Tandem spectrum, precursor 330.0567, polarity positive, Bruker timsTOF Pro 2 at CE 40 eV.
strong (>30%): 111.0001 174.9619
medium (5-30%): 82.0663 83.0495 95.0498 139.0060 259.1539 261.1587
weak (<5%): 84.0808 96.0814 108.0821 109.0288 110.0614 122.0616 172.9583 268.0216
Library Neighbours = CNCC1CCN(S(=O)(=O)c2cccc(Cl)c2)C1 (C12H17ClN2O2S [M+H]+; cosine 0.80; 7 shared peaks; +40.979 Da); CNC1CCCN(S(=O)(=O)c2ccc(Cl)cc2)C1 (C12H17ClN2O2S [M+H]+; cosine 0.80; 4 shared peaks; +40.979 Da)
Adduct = [M+H-H2O]+
Neutral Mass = 347.0594
Candidate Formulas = C14H18ClNO5S (+1.6 ppm), C13H7F6N5 (-1.7 ppm), C9H13ClF3N5O4 (-2.4 ppm), C17H14FNO4S (-8.0 ppm), C14H15ClFNO6 (+8.1 ppm); 103 CHNOPSFCl formulas within 10 ppm
Formula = C14H18ClNO5S
Name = 3-(4-chlorobenzenesulfonamido)-2-(oxan-4-yl)propanoic acid
Smiles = c1cc(Cl)ccc1S(=O)(=O)NCC(C(=O)O)C1CCOCC1
